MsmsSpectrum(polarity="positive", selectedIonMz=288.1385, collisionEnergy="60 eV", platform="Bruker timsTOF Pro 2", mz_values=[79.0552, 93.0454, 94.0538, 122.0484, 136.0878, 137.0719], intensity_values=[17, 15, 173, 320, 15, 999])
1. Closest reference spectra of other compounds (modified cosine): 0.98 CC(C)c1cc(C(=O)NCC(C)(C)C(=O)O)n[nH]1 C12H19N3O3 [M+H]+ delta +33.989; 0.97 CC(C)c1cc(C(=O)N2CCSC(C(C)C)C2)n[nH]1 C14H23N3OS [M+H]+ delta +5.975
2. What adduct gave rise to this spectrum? [M+H]+
3. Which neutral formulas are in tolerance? C12H18F5NO (+1.3 ppm), C12H21N3O3S (+3.0 ppm), C12H24ClF2NS (+9.1 ppm); 26 CHNOPSFCl formulas within 10 ppm
4. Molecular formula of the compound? C12H21N3O3S
5. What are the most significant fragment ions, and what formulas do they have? 137.0719 C7H9N2O+; 122.0484 C6H6N2O+; 94.0538 C5H6N2+
6. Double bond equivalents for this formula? 4
7. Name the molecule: N-(2-methanesulfonyl-2-methylpropyl)-5-(propan-2-yl)-1H-pyrazole-3-carboxamide
8. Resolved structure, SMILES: CC(C)c1cc(C(=O)NCC(C)(C)S(C)(=O)=O)n[nH]1
